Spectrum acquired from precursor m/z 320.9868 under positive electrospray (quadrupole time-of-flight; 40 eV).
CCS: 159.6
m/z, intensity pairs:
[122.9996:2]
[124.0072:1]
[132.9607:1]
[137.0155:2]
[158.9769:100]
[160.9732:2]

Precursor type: [M+H]+. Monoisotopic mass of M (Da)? 319.9789. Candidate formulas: C11H10Cl2N2O3S (+1.9 ppm), C7H9Cl2F2N4O2P (-4.1 ppm), C8H10ClFO8S (+8.2 ppm); 86 CHNOPSFCl formulas within 10 ppm. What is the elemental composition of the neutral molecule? C11H10Cl2N2O3S. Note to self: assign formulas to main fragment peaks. 158.9769 C7H5Cl2+. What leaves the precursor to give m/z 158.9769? C4H6N2O3S. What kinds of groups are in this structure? sulfone; benzene ring; aryl chloride. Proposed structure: c1(CS(=O)(=O)Cc2c(Cl)cccc2Cl)nc(C)no1.
